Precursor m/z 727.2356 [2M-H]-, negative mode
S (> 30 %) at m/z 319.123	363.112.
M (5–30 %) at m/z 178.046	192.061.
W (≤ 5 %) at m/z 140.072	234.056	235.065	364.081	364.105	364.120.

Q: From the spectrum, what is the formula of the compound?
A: C16H20N4O4S
Q: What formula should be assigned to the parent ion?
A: C32H39N8O8S2-
Q: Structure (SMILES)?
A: Cc1nc(-c2cnn(C)c2)sc1C(=O)N(CC(=O)O)C1CCOCC1
Q: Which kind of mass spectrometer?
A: Bruker timsTOF Pro 2
Q: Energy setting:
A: 40 eV
Q: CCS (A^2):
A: 261.7
